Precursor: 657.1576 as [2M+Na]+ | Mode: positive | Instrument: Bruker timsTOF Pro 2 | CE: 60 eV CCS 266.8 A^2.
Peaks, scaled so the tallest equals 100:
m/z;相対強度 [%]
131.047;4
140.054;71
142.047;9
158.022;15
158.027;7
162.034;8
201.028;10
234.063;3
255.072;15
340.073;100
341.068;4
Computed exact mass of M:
317.0834
Best-fit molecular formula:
C15H15N3O3S
Which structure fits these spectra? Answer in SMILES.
CCC(C)(NC(=O)c1cc(-c2ccco2)on1)c1nccs1
